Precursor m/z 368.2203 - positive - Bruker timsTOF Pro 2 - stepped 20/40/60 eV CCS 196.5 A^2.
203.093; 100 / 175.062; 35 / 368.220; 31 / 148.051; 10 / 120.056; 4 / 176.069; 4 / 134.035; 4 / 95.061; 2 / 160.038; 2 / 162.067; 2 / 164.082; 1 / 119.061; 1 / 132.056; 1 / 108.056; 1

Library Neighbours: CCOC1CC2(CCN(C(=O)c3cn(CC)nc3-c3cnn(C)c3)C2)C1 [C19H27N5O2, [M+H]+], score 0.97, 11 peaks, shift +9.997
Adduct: [M+H]+
Candidate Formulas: C19H25N7O (+2.6 ppm), C19H33N3S2 (+3.9 ppm), C16H35ClN3O2P (-6.9 ppm); 36 CHNOPSFCl formulas within 10 ppm
Formula: C19H25N7O
Fragments: 203.093 C10H11N4O+, 175.062 C8H7N4O+, 148.051 C7H6N3O+, 134.035 C6H4N3O+, 120.056 C6H6N3+
Smiles: CCn1cc(C(=O)N2CCC(c3c[nH]nc3C)CC2)c(-c2cnn(C)c2)n1
